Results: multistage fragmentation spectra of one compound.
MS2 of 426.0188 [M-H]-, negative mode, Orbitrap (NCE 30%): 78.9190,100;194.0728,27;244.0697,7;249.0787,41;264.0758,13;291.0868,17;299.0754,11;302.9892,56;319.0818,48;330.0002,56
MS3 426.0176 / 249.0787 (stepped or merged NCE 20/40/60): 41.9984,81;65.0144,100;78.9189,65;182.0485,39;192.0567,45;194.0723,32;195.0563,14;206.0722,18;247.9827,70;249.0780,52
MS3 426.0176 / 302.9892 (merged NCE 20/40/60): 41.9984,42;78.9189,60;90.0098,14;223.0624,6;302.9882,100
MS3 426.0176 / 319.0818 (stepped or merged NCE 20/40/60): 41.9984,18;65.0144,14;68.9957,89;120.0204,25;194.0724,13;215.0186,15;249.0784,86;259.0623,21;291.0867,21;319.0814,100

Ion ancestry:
C16H12BrF3N5O-, minus C2H3BrF3N gives C14H9N4O-
C16H12BrF3N5O-, minus C4H4F3N gives C12H8BrN4O-
C16H12BrF3N5O-, minus CH2BrN gives C15H10F3N4O-
Q: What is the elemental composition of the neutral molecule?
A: C16H13BrF3N5O
Q: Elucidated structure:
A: N#CCNC(=O)c1nn2c(c1Br)NC(c1ccccc1)CC2C(F)(F)F
